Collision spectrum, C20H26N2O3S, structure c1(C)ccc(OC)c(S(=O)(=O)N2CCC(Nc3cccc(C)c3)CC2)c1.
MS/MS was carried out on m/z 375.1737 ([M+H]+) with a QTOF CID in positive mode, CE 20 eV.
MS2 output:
```text
108.082, 2 [C7H10N+]
185.028, 33 [C8H9O3S+]
214.054, 53 [C9H12NO3S+]
268.101, 100 [C13H18NO3S+]
375.175, 71 [C20H27N2O3S+]
```
Collision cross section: 189.5
